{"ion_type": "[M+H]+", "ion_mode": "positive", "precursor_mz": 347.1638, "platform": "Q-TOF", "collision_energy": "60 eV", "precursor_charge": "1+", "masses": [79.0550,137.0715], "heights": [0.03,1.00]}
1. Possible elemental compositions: C11H22F4N6S (+0.7 ppm), C18H23ClN4O (+1.4 ppm), C11H25F2N4O4P (-4.7 ppm), C11H19F5N6O (+7.1 ppm), C17H28FO2PS (+9.7 ppm); 64 CHNOPSFCl formulas within 10 ppm
2. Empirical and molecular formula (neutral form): C18H23ClN4O
3. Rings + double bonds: 9
4. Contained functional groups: amide; aniline nitrogen; benzene ring; pyrrolidine; pyrazole; aryl chloride
5. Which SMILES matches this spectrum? Cc1nn(C)c(C)c1C(=O)NCC1CCN(c2ccc(Cl)cc2)C1
6. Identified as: N-{[1-(4-chlorophenyl)pyrrolidin-3-yl]methyl}-1,3,5-trimethyl-1H-pyrazole-4-carboxamide
